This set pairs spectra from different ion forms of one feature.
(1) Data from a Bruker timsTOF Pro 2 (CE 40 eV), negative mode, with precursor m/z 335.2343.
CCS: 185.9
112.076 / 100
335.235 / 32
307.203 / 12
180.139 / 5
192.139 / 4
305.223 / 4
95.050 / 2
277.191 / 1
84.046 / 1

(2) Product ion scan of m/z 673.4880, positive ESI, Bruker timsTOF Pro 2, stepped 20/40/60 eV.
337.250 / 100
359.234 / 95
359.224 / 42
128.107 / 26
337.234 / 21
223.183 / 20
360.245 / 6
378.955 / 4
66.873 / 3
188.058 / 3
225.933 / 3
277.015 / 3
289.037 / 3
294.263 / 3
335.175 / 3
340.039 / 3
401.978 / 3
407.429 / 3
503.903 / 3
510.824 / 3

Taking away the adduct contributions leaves 336.2416 from 335.2343 as [M-H]-; 336.2404 from 673.4880 as [2M+H]+.
{"formula": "C19H32N2O3", "fragments": "from the [2M+H]+ precursor, 337.250 C19H33N2O3+; 128.107 C7H14NO+", "smiles": "C1(C)(C(=O)NCC2(CNC(=O)C3(C)CCC3)CCOCC2)CCC1", "name": "1-methyl-N-[(4-{[(1-methylcyclobutyl)formamido]methyl}oxan-4-yl)methyl]cyclobutane-1-carboxamide"}
